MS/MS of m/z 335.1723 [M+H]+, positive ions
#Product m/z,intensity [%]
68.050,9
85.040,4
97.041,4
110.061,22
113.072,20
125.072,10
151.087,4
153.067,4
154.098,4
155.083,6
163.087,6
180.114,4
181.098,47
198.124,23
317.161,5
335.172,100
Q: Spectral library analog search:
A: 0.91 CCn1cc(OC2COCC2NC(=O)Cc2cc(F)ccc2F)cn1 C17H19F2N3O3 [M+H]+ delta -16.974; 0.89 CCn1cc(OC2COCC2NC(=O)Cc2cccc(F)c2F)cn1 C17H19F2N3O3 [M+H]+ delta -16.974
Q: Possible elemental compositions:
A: C11H25F3N4O2S (0.0 ppm), C16H22N4O4 (+2.7 ppm), C14H27FN4S2 (-3.3 ppm), C14H24F2N4OS (+3.4 ppm); 33 CHNOPSFCl formulas within 10 ppm
Q: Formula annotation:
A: C16H22N4O4
Q: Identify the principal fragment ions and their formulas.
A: 198.124 C9H16N3O2+; 181.098 C9H13N2O2+; 110.061 C6H8NO+
Q: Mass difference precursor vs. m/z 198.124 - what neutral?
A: C7H7NO2
Q: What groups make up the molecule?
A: amide, pyrazole
Q: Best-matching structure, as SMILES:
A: CCn1cc(OC2COCC2NC(=O)Cc2c(C)noc2C)cn1
Q: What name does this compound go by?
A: 2-(3,5-dimethyl-1,2-oxazol-4-yl)-N-[(3S,4S)-4-[(1-ethyl-1H-pyrazol-4-yl)oxy]oxolan-3-yl]acetamide
Q: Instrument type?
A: Bruker timsTOF Pro 2
Q: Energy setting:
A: stepped 20/40/60 eV
Q: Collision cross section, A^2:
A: 171.2
